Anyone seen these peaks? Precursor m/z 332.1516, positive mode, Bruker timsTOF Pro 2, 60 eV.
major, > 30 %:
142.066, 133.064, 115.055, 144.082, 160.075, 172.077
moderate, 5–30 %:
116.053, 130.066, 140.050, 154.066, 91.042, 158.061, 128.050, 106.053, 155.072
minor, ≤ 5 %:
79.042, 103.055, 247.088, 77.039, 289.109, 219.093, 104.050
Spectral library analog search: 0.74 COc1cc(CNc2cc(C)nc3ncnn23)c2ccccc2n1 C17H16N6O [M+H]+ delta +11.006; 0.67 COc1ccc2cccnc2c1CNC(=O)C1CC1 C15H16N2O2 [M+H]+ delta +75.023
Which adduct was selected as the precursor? [M+H]+
Molecular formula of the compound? C19H17N5O
Fragment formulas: 160.075 C10H10NO+, 144.082 C10H10N+, 142.066 C10H8N+
Which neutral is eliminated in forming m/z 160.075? C9H8N4
What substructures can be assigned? methoxy, aniline nitrogen, benzene ring, pyridine
Deduced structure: COc1nc2ccccc2cc1CNc1cccc(-n2cnnc2)c1
